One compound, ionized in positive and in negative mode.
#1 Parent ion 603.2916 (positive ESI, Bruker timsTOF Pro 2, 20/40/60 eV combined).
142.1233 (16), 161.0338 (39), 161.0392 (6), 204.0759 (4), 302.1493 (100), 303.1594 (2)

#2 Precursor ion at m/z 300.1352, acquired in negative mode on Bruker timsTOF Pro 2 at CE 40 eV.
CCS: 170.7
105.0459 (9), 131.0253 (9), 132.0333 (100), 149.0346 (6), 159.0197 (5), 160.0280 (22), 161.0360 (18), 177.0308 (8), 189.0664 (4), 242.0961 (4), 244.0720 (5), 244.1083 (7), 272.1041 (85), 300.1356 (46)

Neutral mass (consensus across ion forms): 301.1422 from 603.2916 as [2M+H]+, 301.1425 from 300.1352 as [M-H]-
Formula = C16H19N3O3
Fragments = from the [M-H]- precursor, 272.1041 C14H14N3O3-; 161.0360 C8H5N2O2-; 160.0280 C8H4N2O2-; 132.0333 C7H4N2O-; 105.0459 C6H5N2-
Smiles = O=C(c1cc(-c2ccoc2)n[nH]1)N1CCOCC1C1CCC1
Name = 3-cyclobutyl-4-[3-(furan-3-yl)-1H-pyrazole-5-carbonyl]morpholine
